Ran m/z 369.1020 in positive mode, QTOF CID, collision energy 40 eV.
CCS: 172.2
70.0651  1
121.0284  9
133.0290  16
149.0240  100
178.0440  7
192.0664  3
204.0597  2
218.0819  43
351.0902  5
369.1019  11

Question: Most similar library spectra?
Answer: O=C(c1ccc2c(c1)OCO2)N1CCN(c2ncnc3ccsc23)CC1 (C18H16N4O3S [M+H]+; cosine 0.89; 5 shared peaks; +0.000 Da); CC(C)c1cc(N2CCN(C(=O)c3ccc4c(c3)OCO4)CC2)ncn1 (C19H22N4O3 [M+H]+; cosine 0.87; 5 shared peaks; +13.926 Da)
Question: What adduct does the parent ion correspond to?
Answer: [M+H]+
Question: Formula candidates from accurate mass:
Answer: C18H16N4O3S (+1.1 ppm), C16H18FN2O5P (+2.7 ppm), C16H21N2O4PS (-3.4 ppm), C23H16N2OS (-9.8 ppm); 141 CHNOPSFCl formulas within 10 ppm
Question: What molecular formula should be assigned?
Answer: C18H16N4O3S
Question: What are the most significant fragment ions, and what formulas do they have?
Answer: 351.0902 C18H15N4O2S+, 218.0819 C12H12NO3+, 178.0440 C8H8N3S+, 149.0240 C8H5O3+, 133.0290 C8H5O2+, 121.0284 C7H5O2+
Question: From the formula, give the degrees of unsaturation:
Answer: 13
Question: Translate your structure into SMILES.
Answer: O=C(O)c1cccc(C(=O)N2CCN(c3ncnc4sccc34)CC2)c1
Question: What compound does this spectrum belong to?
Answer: 3-(4-{thieno[2,3-d]pyrimidin-4-yl}piperazine-1-carbonyl)benzoic acid
